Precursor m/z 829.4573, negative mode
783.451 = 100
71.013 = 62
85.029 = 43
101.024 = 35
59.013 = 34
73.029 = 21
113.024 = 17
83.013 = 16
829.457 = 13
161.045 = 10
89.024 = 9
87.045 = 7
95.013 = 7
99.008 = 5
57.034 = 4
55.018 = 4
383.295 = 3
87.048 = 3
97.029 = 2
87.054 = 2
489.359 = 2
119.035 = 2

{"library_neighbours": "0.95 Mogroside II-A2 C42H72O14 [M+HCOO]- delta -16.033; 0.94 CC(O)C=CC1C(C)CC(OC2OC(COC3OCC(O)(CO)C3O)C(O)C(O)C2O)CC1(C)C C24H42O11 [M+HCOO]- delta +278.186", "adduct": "[M+HCOO]-", "formula": "C41H68O14", "fragments": "783.451 C41H67O14-; 113.024 C5H5O3-; 101.024 C4H5O3-; 85.029 C4H5O2-; 83.013 C4H3O2-; 73.029 C3H5O2-; 71.013 C3H3O2-; 59.013 C2H3O2-", "class": "Steroidal glycosides", "name": "Astragaloside III", "smiles": "CC(C)(O)C1CCC(C)(C2C(O)CC3(C)C4CC(O)C5C(C)(C)C(OC6OCC(O)C(O)C6OC6OC(CO)C(O)C(O)C6O)CCC56CC46CCC23C)O1", "main_family": "Fabaceae", "instrument": "Orbitrap ID-X", "collision_energy": "stepped or merged NCE 15/20/30/60"}
